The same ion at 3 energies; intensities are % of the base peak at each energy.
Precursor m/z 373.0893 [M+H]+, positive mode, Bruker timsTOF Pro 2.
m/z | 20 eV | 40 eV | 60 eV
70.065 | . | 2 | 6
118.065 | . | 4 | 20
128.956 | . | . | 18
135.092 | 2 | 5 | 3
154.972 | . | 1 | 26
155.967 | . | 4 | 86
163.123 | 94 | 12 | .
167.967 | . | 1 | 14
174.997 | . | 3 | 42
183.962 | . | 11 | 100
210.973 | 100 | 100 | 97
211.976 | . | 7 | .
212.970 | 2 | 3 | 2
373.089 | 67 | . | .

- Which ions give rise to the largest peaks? 210.973 C8H4ClN2OS+, 174.997 C8H3N2OS+, 167.967 C7H3ClNS+, 163.123 C10H15N2+, 118.065 C8H8N+
- MolecularFormula: C18H17ClN4OS
- Resolved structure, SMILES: O=C(c1c[nH]nc1-c1ccc(Cl)s1)N1CCC(Nc2ccccc2)C1
